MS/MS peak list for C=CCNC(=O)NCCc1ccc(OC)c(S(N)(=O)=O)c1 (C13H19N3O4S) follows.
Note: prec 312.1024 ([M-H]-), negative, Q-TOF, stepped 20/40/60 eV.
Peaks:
strong (>30%): 255.0446 [C10H11N2O4S-]
medium (5-30%): 77.9660 [NO2S-] 79.9815 [H2NO2S-] 133.0540 185.0157 212.0390 [C9H10NO3S-] 312.1031 [C13H18N3O4S-]
weak (<5%): 105.0350 [C7H5O-] 176.0587 180.0125 [C8H6NO2S-]
CCS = 167.3
